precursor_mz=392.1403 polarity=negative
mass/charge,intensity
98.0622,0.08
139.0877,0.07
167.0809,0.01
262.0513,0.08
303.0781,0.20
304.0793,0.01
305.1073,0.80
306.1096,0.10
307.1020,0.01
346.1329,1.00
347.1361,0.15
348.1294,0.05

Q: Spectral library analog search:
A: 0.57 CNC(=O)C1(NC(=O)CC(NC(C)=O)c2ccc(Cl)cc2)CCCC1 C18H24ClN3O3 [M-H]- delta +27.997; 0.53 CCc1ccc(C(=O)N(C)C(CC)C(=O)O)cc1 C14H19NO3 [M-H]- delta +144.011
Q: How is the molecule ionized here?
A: [M+HCOO]-
Q: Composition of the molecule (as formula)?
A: C18H22ClN3O2
Q: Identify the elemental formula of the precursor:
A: C19H23ClN3O4-
Q: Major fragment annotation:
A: 346.1329 C18H21ClN3O2-, 139.0877 C7H11N2O-, 98.0622 C5H8NO-
Q: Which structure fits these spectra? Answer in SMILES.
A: Cc1noc(C(C)C)c1NC(=O)NC1CC(c2ccc(Cl)cc2)C1
Q: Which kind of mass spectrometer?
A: Bruker timsTOF Pro 2
Q: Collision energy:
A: 20 eV
Q: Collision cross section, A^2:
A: 203.0
